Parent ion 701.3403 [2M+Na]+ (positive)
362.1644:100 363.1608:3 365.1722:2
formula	C20H22FN3O
rdbe	11
instrument	Bruker timsTOF Pro 2
collision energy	20 eV
ccs	272.5
